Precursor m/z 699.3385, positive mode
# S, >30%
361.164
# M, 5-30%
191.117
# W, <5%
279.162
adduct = [2M+Na]+
formula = C19H22N4O2
fragments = 361.164 C19H22N4NaO2+; 191.117 C9H16N2NaO+
groups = amide, benzene ring, pyrrolidine, pyrazole
smiles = CC(=O)N1CCCC1C1(NC(=O)c2cc(-c3ccccc3)[nH]n2)CC1
name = N-[1-(1-acetylpyrrolidin-2-yl)cyclopropyl]-5-phenyl-1H-pyrazole-3-carboxamide
instrument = Bruker timsTOF Pro 2
collision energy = 60 eV
ccs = 270.6
